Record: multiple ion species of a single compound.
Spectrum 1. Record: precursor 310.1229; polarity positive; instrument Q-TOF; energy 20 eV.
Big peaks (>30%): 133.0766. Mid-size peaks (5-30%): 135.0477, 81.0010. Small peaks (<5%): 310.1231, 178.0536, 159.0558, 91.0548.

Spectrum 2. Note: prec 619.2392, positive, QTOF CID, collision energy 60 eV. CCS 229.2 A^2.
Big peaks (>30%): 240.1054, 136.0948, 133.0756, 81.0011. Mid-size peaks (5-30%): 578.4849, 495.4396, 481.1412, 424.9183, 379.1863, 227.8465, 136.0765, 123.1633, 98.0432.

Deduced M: 309.1156 from 310.1229 as [M+H]+; 309.1160 from 619.2392 as [2M+H]+.
Which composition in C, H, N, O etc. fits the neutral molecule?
C14H19N3O3S
Annotate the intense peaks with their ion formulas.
from the [2M+H]+ precursor, 133.0756 C8H9N2+, 81.0011 CH5O2S+
Candidate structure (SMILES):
Cc1ccc(-c2noc(NC(C)CCS(C)(=O)=O)n2)cc1
